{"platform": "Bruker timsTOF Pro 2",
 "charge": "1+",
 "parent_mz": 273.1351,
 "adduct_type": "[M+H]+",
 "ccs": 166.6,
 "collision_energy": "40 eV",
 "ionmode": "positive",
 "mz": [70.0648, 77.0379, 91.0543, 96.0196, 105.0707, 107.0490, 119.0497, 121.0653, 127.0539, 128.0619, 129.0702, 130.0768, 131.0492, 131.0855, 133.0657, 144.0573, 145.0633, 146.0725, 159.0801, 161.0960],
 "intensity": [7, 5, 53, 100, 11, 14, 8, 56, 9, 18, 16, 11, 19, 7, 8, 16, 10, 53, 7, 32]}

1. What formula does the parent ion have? C14H17N4O2+
2. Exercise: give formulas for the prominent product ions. 161.0960 C11H13O+; 131.0492 C9H7O+; 121.0653 C8H9O+; 96.0196 C3H2N3O+; 91.0543 C7H7+
3. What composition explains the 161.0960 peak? C11H13O+
4. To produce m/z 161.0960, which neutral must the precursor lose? C3H4N4O
5. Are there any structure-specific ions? 91.0543 = benzyl/tropylium
6. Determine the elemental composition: C14H16N4O2
7. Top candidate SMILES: c1(OC)ccc(C2CCN(C(=O)c3cn[nH]n3)C2)cc1
